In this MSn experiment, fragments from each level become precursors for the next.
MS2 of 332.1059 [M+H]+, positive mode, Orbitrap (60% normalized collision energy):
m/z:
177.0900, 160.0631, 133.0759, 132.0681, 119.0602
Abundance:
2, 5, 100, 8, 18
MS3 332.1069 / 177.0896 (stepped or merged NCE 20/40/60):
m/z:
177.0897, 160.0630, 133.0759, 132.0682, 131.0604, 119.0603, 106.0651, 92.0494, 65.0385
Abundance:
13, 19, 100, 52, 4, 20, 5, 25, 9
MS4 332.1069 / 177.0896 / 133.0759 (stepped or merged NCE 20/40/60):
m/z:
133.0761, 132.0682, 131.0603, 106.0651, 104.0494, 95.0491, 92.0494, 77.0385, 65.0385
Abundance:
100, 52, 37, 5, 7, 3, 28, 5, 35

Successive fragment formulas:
C16H18N3O3S+, minus C7H7O2S gives C9H11N3O+, minus CH2NO gives C8H9N2+
FORMULA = C16H17N3O3S
SMILES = Cc1ccc(S(=O)(=O)N2c3ccccc3NCC2C(N)=O)cc1
